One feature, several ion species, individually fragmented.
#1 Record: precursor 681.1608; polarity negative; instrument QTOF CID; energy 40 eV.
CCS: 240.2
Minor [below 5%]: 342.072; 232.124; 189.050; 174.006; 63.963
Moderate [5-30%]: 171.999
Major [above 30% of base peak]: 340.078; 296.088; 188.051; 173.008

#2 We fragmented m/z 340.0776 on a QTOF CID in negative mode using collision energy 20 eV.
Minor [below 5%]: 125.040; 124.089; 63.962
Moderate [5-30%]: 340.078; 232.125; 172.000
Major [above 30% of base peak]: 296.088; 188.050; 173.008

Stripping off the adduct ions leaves 341.0840 from 681.1608 as [2M-H]-, 341.0849 from 340.0776 as [M-H]-.
1. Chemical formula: C14H16FN3O4S
2. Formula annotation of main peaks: from the [M-H]- precursor, 296.088 C13H15FN3O2S-; 188.050 C6H10N3O2S-; 173.008 C7H6FO2S-; 124.089 C6H10N3-
3. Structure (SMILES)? CCc1nn(C)cc1NS(=O)(=O)c1cc(F)c(C)c(C(=O)O)c1
